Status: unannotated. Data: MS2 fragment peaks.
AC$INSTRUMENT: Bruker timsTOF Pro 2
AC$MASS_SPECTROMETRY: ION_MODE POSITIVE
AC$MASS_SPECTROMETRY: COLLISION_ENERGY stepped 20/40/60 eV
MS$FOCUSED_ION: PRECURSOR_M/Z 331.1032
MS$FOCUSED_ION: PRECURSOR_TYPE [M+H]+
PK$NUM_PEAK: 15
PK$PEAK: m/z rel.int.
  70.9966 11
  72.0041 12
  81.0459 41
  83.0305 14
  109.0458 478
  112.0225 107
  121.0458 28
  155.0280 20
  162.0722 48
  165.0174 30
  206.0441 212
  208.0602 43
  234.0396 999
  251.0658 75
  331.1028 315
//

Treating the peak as [M+H]+ leaves a neutral of 331.1032 - 1.0073 = 330.0959 Da.
Accurate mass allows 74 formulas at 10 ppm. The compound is C16H15FN4OS (+2.6 ppm, 11 rings plus double bonds).
Consistent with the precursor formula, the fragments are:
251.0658 C12H12FN2OS+, loss of C4H4N2
234.0396 C12H9FNOS+, loss of C4H7N3
208.0602 C11H11FNS+, loss of C5H5N3O
206.0441 C11H9FNS+, loss of C5H7N3O
109.0458 C7H6F+, loss of C9H10N4OS; fluorobenzyl
Substructures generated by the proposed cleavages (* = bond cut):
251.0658 *NC(=O)c1sc(Cc2ccc(F)cc2)nc1C
234.0396 *C(=O)c1sc(Cc2ccc(F)cc2)nc1C
208.0602 *c1sc(Cc2ccc(F)cc2)nc1C
206.0441 *c1sc(Cc2ccc(F)cc2)nc1C
The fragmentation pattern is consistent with Cc1nc(Cc2ccc(F)cc2)sc1C(=O)NCc1cc[nH]n1, formula C16H15FN4OS.
